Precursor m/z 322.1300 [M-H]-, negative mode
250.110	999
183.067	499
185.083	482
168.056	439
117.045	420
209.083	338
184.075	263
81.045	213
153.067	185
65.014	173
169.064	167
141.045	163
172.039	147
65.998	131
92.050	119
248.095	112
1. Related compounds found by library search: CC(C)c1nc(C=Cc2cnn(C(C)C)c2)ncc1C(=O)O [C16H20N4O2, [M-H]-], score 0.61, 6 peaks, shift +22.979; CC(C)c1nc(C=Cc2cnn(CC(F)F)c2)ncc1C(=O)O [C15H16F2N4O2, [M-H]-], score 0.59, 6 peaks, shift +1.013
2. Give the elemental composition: C17H17N5O2
3. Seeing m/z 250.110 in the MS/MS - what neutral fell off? C3H4O2
4. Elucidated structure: CCOC(=O)c1cnn(-c2cc(Nc3ccccc3)ncn2)c1C
5. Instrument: Orbitrap ID-X
6. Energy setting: NCE 60
